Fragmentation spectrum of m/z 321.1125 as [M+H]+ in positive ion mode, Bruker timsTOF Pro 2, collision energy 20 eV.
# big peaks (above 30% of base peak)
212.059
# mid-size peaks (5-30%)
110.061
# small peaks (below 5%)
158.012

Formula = C15H17ClN4O2
Rdbe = 9
Groups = pyridine, piperidine, aryl chloride
Smiles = Cc1cccc(OC2CCN(c3cn[nH]c(=O)c3Cl)CC2)n1
